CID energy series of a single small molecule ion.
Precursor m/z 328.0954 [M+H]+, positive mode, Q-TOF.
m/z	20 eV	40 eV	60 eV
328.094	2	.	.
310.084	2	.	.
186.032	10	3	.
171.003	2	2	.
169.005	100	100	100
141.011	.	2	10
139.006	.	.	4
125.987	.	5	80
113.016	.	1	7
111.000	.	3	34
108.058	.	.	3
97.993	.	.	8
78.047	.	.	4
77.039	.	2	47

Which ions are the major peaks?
186.032 C8H9ClNO2+; 169.005 C8H6ClO2+; 125.987 C6H3ClO+; 111.000 C6H4Cl+; 77.039 C6H5+
Top-ranked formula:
C15H18ClNO5
Identify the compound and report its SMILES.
COc1ccc(C(=O)NC2(CC(=O)O)CCOCC2)c(Cl)c1
